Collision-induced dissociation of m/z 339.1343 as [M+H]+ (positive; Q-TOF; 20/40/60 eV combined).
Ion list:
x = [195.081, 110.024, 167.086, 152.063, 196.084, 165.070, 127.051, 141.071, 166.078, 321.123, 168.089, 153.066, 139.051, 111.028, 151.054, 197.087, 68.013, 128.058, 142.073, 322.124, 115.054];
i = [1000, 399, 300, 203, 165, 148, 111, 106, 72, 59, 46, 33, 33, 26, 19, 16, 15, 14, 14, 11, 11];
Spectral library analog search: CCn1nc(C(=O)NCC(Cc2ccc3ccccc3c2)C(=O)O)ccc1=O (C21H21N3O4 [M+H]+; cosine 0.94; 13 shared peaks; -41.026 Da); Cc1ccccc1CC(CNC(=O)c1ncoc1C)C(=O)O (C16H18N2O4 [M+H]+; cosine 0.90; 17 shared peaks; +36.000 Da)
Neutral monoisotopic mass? 338.1267
Formulas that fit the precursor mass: C19H18N2O4 (+1.1 ppm), C20H14N6 (-2.9 ppm), C11H22F4N2O3S (-5.0 ppm); 70 CHNOPSFCl formulas within 10 ppm
From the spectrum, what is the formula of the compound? C19H18N2O4
What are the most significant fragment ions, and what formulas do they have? 195.081 C14H11O+; 167.086 C13H11+; 165.070 C13H9+; 152.063 C12H8+; 110.024 C5H4NO2+
SMILES: Cc1ocnc1C(=O)NCC(Cc1ccc2ccccc2c1)C(=O)O
